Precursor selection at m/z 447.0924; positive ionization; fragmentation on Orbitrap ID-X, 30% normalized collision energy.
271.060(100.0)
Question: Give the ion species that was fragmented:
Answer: [M+H]+
Question: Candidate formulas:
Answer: C21H18O11 (+0.5 ppm), C14H19Cl2F3N6O3 (+0.8 ppm), C12H15ClF4N8O4 (+2.3 ppm), C11H24F2N2O10S2 (+2.4 ppm), C16H18ClF2N6O3P (+3.7 ppm); 183 CHNOPSFCl formulas within 5 ppm
Question: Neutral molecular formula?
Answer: C21H18O11
Question: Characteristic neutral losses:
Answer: C6H8O6 (an anhydro-hexuronic acid) to 271.060
Question: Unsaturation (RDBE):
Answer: 13
Question: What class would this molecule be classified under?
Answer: Flavonoids / Flavonoid glycosides
Question: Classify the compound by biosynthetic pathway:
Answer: Shikimates and Phenylpropanoids; Flavonoids
Question: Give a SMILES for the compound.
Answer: O=C(O)C1OC(Oc2cc(O)c3c(=O)cc(-c4ccc(O)cc4)oc3c2)C(O)C(O)C1O
Question: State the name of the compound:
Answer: apigenin-7-O-glucuronide
Question: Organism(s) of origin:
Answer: Tanacetum parthenium, Scutellaria baicalensis and others
